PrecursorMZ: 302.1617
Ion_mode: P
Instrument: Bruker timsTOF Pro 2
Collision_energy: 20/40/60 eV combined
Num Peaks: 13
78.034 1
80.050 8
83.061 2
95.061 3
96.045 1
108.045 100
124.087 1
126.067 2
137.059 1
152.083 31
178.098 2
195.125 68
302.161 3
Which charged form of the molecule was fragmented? [M+H]+. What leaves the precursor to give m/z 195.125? C6H5NO. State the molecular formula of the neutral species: C15H19N5O2. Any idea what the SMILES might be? COc1ccnc(N2CCN(C(=O)c3c[nH]cc3C)CC2)n1.
